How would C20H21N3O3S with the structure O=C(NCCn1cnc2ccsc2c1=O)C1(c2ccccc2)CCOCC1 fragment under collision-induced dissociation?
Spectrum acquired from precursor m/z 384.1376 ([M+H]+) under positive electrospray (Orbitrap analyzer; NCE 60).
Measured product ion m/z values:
91.054 100 C7H7+
131.085 77 C10H11+
161.096 69 C11H13O+
143.085 65 C11H11+
117.069 54 C9H9+
105.069 48 C8H9+
179.027 34 C8H7N2OS+
128.062 15 C10H8+
